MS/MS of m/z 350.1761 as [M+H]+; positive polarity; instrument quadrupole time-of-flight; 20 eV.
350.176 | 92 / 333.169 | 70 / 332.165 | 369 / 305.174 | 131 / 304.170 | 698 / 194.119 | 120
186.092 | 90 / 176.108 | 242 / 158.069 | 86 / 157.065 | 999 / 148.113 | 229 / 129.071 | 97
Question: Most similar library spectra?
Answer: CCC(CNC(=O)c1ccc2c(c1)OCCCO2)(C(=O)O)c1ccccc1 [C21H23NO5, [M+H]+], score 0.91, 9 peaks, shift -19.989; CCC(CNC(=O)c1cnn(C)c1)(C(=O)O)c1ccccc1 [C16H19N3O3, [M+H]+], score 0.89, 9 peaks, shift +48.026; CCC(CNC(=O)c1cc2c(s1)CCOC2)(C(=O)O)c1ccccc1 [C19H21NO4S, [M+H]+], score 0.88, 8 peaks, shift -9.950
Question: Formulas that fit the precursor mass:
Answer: C22H23NO3 (+2.9 ppm), C10H23F4N7S (+4.7 ppm), C9H23ClF3N9 (-8.2 ppm), C15H28FN3OS2 (+8.7 ppm); 45 CHNOPSFCl formulas within 10 ppm
Question: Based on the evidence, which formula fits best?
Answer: C22H23NO3
Question: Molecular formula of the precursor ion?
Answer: C22H24NO3+
Question: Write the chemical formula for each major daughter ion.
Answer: 332.165 C22H22NO2+, 304.170 C21H22NO+, 176.108 C11H14NO+, 157.065 C11H9O+, 148.113 C10H14N+
Question: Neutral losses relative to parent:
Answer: H2O (water) to 332.165; CH2O2 (formic acid (or H2O + CO)) to 304.170
Question: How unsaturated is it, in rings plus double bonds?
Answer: 12
Question: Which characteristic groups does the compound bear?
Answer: carboxylic acid; amide; benzene ring
Question: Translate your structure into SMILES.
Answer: CCC(CNC(=O)C1C2Cc3ccccc3C21)(C(=O)O)c1ccccc1
